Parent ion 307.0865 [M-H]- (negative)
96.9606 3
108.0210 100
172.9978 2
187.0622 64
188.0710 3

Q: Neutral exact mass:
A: 308.0943
Q: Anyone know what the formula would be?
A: C13H16N4O3S
Q: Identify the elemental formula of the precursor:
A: C13H15N4O3S-
Q: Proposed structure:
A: c1ccc(C(=O)Nc2ccn(CCS(=O)(=O)CC)n2)cn1
Q: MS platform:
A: Bruker timsTOF Pro 2
Q: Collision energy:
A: 40 eV
Q: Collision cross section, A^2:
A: 180.5
